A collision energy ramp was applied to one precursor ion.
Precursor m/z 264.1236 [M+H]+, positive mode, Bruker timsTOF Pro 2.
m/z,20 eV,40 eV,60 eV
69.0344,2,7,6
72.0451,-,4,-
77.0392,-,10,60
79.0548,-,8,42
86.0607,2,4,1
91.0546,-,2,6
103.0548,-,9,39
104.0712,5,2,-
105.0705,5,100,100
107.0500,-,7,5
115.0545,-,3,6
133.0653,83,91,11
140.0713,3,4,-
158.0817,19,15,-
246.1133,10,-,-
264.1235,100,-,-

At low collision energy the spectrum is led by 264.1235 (C14H18NO4+); at high energy, 105.0705 (C8H9+) takes over.
Question: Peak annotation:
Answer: 158.0817 C7H12NO3+, 133.0653 C9H9O+, 105.0705 C8H9+, 103.0548 C8H7+, 79.0548 C6H7+, 77.0392 C6H5+
Question: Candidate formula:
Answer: C14H17NO4
Question: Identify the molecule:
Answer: rac-N-[(3R,4S)-4-hydroxyoxolan-3-yl]-3,4-dihydro-2H-1-benzopyran-2-carboxamide
Question: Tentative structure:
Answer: O=C(NC1COCC1O)C1CCc2ccccc2O1
